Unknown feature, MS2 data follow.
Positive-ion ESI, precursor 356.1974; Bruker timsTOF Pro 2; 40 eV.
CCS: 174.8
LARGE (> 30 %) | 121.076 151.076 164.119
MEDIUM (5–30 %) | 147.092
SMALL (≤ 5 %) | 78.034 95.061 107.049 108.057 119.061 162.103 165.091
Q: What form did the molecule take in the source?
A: [M+H]+
Q: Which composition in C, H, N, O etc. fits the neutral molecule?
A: C20H25N3O3
Q: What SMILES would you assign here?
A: COc1ccc(CCC(=O)N2CCN(c3ccccn3)CC2)cc1OC
